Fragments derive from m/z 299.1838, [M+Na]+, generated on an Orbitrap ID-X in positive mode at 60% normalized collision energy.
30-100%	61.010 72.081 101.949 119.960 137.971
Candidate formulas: C15H32S2 (+0.1 ppm), C15H24N4O (-1.6 ppm), C8H21FN10 (+4.0 ppm); 4 CHNOPSFCl formulas within 5 ppm
So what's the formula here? C15H24N4O
Key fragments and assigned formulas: 72.081 C4H10N+
How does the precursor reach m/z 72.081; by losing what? C11H14N3NaO
Structural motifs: amide, tertiary amine, pyrazole
Identify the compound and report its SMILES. CN(C)CCn1ccc(NC(=O)C2CC23CCCC3)n1
